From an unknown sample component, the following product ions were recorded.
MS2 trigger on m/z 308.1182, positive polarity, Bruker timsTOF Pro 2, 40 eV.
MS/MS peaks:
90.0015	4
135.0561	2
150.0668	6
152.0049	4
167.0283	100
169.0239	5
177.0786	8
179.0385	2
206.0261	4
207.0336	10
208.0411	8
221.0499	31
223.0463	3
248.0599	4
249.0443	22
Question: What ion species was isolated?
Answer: [M+H]+
Question: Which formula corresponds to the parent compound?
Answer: C13H17N5O2S
Question: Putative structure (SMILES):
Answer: COc1ccc(-n2cnnc2SCC(=O)NC(C)C)cn1
